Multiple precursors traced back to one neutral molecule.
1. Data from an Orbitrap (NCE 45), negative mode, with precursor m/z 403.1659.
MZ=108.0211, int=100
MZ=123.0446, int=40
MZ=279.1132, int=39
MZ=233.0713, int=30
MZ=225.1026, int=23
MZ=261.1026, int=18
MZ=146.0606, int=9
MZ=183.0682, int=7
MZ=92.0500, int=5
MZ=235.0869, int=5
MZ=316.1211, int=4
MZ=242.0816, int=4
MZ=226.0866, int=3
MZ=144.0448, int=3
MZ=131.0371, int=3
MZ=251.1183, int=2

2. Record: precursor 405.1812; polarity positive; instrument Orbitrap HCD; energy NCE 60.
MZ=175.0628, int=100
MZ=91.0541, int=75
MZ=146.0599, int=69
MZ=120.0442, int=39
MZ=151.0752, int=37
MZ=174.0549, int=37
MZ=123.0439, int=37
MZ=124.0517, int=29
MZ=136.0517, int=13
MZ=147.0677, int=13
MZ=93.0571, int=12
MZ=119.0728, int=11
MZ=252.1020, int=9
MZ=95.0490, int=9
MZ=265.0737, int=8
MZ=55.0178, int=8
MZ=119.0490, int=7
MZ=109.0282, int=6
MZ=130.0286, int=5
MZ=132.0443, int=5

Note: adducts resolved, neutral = 404.1732 from 403.1659 as [M-H]-, 404.1739 from 405.1812 as [M+H]+.
Deduce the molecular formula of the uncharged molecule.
C24H24N2O4
Note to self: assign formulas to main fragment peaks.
from the [M+H]+ precursor, 175.0628 C10H9NO2+; 151.0752 C9H11O2+; 146.0599 C9H8NO+; 120.0442 C7H6NO+; 91.0541 C7H7+
Best-matching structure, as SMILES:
COc1ccc(OC(C)C(=O)Nc2ccccc2C(=O)NCc2ccccc2)cc1
Proper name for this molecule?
N-benzyl-2-{[2-(4-methoxyphenoxy)propanoyl]amino}benzamide
